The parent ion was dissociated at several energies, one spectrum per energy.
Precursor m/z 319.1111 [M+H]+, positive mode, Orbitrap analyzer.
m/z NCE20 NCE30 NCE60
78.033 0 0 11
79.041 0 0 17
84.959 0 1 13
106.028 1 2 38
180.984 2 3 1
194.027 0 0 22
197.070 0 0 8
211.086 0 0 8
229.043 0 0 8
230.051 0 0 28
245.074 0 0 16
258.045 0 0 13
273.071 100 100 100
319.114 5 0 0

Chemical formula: C16H18N2O3S. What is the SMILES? CCOC(=O)c1c(NC(=O)c2cccnc2)sc(C)c1CC. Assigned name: GNF-Pf-1575.
